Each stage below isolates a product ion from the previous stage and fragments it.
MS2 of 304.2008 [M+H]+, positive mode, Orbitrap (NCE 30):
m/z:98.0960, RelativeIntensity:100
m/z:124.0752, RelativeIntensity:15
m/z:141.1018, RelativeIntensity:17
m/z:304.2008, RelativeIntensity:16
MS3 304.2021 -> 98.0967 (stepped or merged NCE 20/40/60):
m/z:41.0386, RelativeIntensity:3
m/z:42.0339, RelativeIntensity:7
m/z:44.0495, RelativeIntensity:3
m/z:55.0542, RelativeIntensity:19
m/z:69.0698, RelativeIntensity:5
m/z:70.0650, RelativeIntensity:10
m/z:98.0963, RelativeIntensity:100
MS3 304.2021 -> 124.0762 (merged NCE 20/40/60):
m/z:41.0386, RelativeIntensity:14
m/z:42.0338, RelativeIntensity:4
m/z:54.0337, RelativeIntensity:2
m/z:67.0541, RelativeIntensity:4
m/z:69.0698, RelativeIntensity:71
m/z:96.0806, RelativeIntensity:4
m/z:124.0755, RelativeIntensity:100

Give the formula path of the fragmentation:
C17H26N3O2+ -(C11H14N2O2)-> C6H12N+
C17H26N3O2+ -(C10H16N2O)-> C7H10NO+
Which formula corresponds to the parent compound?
C17H25N3O2
Can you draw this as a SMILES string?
c1(OCCC)ccc(C=NNC(=O)CN2CCCCC2)cc1
